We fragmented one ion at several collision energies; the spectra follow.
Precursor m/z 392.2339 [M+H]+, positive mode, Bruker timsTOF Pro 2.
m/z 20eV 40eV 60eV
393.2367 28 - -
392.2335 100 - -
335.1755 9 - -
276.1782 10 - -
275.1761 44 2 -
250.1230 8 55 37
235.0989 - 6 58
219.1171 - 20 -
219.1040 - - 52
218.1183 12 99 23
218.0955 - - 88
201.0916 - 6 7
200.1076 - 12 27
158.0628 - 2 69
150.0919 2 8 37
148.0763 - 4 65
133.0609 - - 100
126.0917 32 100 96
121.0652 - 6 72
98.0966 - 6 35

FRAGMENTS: 275.1761 C16H23N2O2+, 250.1230 C17H16NO+, 235.0989 C16H13NO+, 219.1040 C16H13N+, 218.1183 C13H16NO2+, 218.0955 C16H12N+, 200.1076 C13H14NO+, 150.0919 C9H12NO+
FORMULA: C24H29N3O2
SMILES: c1(C(CNC(=O)C2CCNC2CC)c2c[nH]c3ccccc23)ccc(OC)cc1
